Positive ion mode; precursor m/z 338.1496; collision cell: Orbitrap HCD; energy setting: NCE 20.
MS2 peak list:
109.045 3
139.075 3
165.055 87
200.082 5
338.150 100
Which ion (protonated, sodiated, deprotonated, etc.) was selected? [M+H]+
Formulas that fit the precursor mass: C19H19N3O3 (-0.9 ppm), C15H23F3NO2P (+1.4 ppm), C13H25Cl2N5O (-3.8 ppm); 23 CHNOPSFCl formulas within 5 ppm
Molecular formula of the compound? C19H19N3O3
Best-matching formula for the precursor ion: C19H20N3O3+
Connectivity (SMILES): COc1cccc(OC)c1C(=O)Nc1cnn(-c2ccccc2)c1C
